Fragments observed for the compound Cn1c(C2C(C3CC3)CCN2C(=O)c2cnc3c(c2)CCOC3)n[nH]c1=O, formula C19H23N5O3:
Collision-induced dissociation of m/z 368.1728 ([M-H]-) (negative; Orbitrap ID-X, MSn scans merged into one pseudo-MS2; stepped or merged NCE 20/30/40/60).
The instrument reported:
# mass/charge,Int. (%),assignment
41.9983,100,CNO-
55.0300,11,
98.0361,16,C3H4N3O-
107.0614,11,C6H7N2-
117.0459,7,C7H5N2-
120.0693,7,C7H8N2-
132.0694,51,C8H8N2-
133.0772,5,C8H9N2-
134.0612,6,C8H8NO-
135.0928,8,C8H11N2-
155.1188,5,
161.0595,5,C8H7N3O-
177.0668,54,C9H9N2O2-
178.0985,56,C9H12N3O-
190.0985,57,C10H12N3O-
368.1724,49,C19H22N5O3-
